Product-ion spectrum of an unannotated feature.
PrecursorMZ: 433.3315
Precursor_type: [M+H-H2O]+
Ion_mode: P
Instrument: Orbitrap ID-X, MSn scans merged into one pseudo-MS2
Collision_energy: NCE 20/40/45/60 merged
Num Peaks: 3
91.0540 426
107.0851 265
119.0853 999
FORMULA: C27H46O5
SMILES: CCC1C(O)C2C(CC(O)C3(C)C(C(C)CC(C)C(=O)O)CCC23)C2(C)CCC(O)CC12
